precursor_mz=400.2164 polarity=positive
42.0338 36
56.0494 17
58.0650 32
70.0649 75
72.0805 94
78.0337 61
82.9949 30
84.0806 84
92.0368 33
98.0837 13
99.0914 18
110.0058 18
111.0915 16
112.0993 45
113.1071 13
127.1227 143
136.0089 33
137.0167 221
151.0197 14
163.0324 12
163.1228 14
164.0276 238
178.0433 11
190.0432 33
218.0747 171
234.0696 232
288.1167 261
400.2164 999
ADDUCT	[M+H]+
CANDIDATE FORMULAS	C21H29N5OS (-0.4 ppm), C13H31ClFN9S (-1.1 ppm), C18H27F2N5O3 (+2.3 ppm); 32 CHNOPSFCl formulas within 5 ppm
FORMULA	C21H29N5OS
DIAGNOSTIC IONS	84.0806 = tetrahydropyridinium (piperidine type)
SMILES	C1CN(CC#CCOC2CCN(c3nc4cnccc4s3)CC2)CCN1CC
NAME	1-ethyl-4-{4-[(1-{[1,3]thiazolo[4,5-c]pyridin-2-yl}piperidin-4-yl)oxy]but-2-yn-1-yl}piperazine
INSTRUMENT	Orbitrap ID-X, MSn scans merged into one pseudo-MS2
COLLISION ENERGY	merged NCE 20/40/45/60
